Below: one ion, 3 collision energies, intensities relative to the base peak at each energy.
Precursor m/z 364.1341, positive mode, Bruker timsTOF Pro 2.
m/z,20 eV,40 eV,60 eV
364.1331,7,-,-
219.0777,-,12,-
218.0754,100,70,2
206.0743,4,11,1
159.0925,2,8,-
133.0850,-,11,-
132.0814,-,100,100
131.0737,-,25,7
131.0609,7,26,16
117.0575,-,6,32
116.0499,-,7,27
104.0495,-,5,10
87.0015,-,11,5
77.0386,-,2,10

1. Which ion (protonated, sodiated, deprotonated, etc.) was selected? [M+H]+
2. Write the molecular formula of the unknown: C18H17N7S
3. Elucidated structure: CCc1ccc(-c2nc(SCc3nnnn3-c3ccccc3)n[nH]2)cc1
